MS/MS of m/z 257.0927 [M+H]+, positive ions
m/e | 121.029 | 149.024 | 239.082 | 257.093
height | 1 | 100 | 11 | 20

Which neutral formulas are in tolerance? C9H15F3N2OS (-1.2 ppm), C14H12N2O3 (+2.5 ppm), C9H12F4N2O2 (+7.5 ppm), C9H21ClN2S2 (+7.6 ppm), C9H18F2N2S2 (-9.9 ppm); 26 CHNOPSFCl formulas within 10 ppm. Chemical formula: C14H12N2O3. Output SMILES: c12cc(C(=O)NCc3ccccn3)ccc1OCO2. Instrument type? Bruker timsTOF Pro 2. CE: 20 eV. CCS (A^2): 155.6.
